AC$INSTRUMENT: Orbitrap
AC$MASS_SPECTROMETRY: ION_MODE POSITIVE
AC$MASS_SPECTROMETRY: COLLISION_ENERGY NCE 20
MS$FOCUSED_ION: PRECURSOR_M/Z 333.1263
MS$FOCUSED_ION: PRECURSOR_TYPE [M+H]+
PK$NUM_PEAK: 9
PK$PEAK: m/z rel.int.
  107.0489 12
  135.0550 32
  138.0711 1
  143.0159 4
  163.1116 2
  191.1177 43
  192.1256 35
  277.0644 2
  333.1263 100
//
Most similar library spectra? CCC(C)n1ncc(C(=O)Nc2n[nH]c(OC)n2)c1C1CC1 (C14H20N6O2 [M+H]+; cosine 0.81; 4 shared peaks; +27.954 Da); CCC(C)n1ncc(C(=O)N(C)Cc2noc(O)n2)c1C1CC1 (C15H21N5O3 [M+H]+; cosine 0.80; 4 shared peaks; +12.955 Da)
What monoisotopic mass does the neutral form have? 332.1195
Which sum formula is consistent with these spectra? C17H20N2O3S
2D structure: CCCCOc1ccc(C=NNS(=O)(=O)c2ccccc2)cc1
